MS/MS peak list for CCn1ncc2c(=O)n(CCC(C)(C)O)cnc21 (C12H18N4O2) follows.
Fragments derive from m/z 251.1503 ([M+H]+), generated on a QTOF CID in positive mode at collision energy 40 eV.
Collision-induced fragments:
# MZ, norm. int., annotation
165.078, 23, C7H9N4O+
147.066, 2, C7H7N4+
138.030, 4, 
137.046, 100, C5H5N4O+
120.020, 4, C5H2N3O+
110.035, 7, 
94.041, 8, 
CCS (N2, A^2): 159.6
